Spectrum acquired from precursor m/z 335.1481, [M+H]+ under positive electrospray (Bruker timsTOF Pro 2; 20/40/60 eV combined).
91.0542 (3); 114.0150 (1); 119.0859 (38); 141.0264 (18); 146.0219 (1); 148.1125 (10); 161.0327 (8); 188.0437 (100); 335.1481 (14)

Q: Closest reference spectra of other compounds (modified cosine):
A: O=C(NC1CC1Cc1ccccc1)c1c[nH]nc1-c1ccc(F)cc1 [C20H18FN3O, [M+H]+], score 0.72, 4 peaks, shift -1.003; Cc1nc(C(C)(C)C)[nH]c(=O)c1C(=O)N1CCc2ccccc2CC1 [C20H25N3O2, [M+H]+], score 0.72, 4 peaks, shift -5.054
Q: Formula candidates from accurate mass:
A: C17H17F3N4 (+0.9 ppm), C12H15FN10O (-1.8 ppm), C19H26OS2 (-5.0 ppm), C12H26ClF2N2O2P (+5.9 ppm), C9H19ClN10O2 (+8.2 ppm); 59 CHNOPSFCl formulas within 10 ppm
Q: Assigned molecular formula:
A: C17H17F3N4
Q: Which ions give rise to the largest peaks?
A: 188.0437 C7H5F3N3+, 148.1125 C10H14N+, 119.0859 C9H11+, 91.0542 C7H7+
Q: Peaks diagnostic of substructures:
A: 91.0542 = benzyl/tropylium
Q: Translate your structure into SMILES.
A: Cc1cc(C)cc(CNCc2nnc3ccc(C(F)(F)F)cn23)c1
